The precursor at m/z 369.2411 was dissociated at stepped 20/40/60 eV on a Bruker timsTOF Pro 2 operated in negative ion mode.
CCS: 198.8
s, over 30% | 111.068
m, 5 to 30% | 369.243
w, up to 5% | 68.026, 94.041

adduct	[M-H]-
formula	C20H30N6O
fragments	111.068 C4H7N4-; 94.041 C4H4N3-; 68.026 C2H2N3-
smiles	CCC1(CNC(=O)NC(C)c2nc[nH]n2)CCN(Cc2ccccc2)CC1
